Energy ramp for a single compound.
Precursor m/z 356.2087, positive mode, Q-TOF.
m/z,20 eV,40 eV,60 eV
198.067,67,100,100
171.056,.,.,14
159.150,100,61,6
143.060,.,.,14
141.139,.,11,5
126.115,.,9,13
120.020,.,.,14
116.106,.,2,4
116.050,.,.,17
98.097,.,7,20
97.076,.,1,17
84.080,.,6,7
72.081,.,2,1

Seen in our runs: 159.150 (C8H19N2O+) tops the low-energy scan, 198.067 (C11H8N3O+) tops the high-energy scan.
Adduct	[M+H]+
Formula	C19H25N5O2
Smiles	CC(O)CN1CCN(C(=O)Nc2cnc(-c3ccccc3)nc2)C(C)C1
